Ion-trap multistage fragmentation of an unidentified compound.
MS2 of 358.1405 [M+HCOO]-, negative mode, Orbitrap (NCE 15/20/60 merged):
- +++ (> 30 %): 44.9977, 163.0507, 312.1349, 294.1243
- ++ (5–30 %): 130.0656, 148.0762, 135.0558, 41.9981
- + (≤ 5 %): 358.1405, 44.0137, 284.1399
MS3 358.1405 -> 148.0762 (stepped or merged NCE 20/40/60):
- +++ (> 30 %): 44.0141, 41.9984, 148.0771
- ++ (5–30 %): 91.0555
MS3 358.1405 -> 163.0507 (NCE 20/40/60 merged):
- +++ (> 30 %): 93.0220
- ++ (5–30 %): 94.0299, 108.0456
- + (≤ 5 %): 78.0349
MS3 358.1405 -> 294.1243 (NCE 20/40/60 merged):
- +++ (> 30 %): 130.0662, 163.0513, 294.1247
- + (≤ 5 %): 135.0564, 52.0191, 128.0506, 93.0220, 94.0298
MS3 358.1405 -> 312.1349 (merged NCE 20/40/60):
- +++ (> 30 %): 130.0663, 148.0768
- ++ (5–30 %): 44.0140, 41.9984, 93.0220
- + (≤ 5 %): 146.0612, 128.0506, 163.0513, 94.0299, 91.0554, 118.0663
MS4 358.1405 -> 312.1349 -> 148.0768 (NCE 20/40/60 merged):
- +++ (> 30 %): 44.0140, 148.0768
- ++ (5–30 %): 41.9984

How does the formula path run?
C18H20N3O5- -(C9H10N2O4)-> C9H10NO-
C18H20N3O5- -(C10H13NO3)-> C8H7N2O2-
C18H20N3O5- -(CH4O3)-> C17H16N3O2-
C18H20N3O5- -(CH2O2)-> C17H18N3O3- -(C8H8N2O2)-> C9H10NO-
Formula: C17H19N3O3
Smiles: COc1cc(CNC(=O)NC2c3ccccc3CC2O)ccn1
